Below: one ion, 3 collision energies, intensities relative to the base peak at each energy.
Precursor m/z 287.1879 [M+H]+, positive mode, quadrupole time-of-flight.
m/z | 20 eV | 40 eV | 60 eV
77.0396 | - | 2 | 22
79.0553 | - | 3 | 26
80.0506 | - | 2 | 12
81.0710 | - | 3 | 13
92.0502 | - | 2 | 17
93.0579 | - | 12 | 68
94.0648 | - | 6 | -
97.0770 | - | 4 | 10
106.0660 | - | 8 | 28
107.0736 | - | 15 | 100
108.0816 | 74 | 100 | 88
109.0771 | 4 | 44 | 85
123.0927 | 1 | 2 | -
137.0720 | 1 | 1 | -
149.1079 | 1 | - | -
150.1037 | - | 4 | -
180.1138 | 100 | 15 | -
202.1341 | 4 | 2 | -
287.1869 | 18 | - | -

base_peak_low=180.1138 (C9H14N3O+); base_peak_high=107.0736 (C7H9N+)
1. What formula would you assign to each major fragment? 180.1138 C9H14N3O+, 109.0771 C6H9N2+, 108.0816 C7H10N+, 107.0736 C7H9N+, 106.0660 C7H8N+, 97.0770 C5H9N2+, 93.0579 C6H7N+, 92.0502 C6H6N+
2. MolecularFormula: C16H22N4O
3. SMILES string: Cc1cncc(CN2CCOCC2c2c(C)n[nH]c2C)c1
